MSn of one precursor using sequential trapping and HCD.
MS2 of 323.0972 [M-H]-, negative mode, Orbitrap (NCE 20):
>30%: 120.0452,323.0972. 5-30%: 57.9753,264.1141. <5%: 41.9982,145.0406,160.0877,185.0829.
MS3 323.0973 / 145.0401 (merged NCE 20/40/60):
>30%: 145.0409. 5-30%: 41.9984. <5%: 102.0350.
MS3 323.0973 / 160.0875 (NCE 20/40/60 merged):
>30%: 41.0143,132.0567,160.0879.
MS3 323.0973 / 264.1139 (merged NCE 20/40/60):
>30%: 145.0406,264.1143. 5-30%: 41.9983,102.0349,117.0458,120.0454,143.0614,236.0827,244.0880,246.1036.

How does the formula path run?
C17H15N4OS-, minus C8H5NOS gives C9H10N3-
C17H15N4OS-, minus CHNS gives C16H14N3O-
formula	C17H16N4OS
smiles	O=C(NC(=S)NC1=NN(c2ccccc2)CC1)c1ccccc1
